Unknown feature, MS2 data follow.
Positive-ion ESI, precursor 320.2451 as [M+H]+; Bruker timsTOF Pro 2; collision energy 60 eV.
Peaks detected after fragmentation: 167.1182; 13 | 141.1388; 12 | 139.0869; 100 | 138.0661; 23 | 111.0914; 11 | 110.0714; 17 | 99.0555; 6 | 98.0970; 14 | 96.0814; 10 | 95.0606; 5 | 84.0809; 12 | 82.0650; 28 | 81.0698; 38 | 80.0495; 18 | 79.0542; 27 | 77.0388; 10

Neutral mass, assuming [M+H]+: 320.2451 - 1.0073 = 319.2378 Da.
Of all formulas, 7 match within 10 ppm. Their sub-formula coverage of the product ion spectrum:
C14H30FN5O2 -1.7 ppm, 38%
C17H29N5O +1.9 ppm, 100%
C15H34N3O2P -3.3 ppm, 38%
C14H33N5OS -8.6 ppm, 38%
C17H29N5O was retained as the molecular formula: +1.9 ppm, RDBE 6, best fragment agreement.
Key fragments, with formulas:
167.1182 C9H15N2O+, loss of C8H15N3
139.0869 C7H11N2O+, loss of C10H19N3
138.0661 C6H8N3O+, loss of C11H22N2
110.0714 C5H8N3+, loss of C12H22N2O
98.0970 C6H12N+, loss of C11H18N4O
82.0650 C5H8N+, loss of C12H22N4O
81.0698 C6H9+, loss of C11H21N5O
80.0495 C5H6N+, loss of C12H24N4O
79.0542 C6H7+, loss of C11H23N5O
Substructure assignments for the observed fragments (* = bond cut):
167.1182 *C(=O)N1C2CCC1CN(C)CC2
138.0661 *C(=O)Nc1c(C)nn(*)c1C
110.0714 *Nc1c(C)nn(*)c1C
Identified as (1R)-N-[3,5-dimethyl-1-(propan-2-yl)-1H-pyrazol-4-yl]-3-methyl-3,9-diazabicyclo[4.2.1]nonane-9-carboxamide (C17H29N5O); SMILES: C1C2CCC(CCN1C)N2C(=O)Nc1c(C)nn(C(C)C)c1C
